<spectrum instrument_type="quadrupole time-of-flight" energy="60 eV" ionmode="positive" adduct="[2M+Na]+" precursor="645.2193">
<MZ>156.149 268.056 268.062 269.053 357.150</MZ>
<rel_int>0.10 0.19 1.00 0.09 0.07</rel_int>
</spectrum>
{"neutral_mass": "311.1158", "formula": "C18H17NO4", "smiles": "O=C1C2C3C=CC(C3)C2C(=O)N1c1cccc(OC(=O)CC)c1"}
